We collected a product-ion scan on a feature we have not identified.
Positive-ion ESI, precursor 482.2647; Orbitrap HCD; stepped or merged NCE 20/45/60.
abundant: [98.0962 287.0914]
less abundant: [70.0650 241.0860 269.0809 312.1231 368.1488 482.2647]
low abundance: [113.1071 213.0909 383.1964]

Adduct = [M+H]+
Formula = C27H35N3O5
Groups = amide; methoxy; tertiary amine; benzene ring; piperidine
Smiles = CCC(=O)N1CCOc2c(cc(-c3cc(OC)cc(OC)c3)cc2C(=O)NC2CCCN(C)C2)C1
